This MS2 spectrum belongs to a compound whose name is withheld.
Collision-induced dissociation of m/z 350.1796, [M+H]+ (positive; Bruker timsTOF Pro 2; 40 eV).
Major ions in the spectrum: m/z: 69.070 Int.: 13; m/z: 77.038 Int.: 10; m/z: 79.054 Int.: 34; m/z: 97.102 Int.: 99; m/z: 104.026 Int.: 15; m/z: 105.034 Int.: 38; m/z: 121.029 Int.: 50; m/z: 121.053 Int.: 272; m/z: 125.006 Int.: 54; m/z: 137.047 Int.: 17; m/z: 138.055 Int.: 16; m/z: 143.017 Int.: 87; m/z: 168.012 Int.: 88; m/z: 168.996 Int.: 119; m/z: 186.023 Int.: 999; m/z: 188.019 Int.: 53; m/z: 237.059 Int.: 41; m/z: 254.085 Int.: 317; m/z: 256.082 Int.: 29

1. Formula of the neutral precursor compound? C19H27NO3S
2. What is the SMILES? C1CCC(S(=O)(=O)c2ccc(C(=O)NC3(C)CCCCC3)cc2)C1
